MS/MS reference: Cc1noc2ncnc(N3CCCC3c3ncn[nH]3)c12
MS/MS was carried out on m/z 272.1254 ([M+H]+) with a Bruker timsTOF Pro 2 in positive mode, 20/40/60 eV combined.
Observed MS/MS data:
M/Z | rel_int (%)
78.0340 | 13
107.0247 | 12
120.0561 | 11
122.0719 | 37
163.0616 | 8
203.0929 | 13
241.0834 | 28
272.1256 | 100
Collision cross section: 157.5
